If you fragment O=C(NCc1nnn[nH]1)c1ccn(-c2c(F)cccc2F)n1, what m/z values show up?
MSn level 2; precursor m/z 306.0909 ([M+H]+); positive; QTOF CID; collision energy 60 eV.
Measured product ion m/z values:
63.0234	8
93.0131	3
101.0202	5
113.0202	94
120.0247	3
125.0203	22
127.0355	4
132.0244	9
139.0228	100
141.0259	10
152.0309	70
159.0355	13
178.0332	5
179.0417	62
206.0512	3
207.0370	44
CCS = 168.6
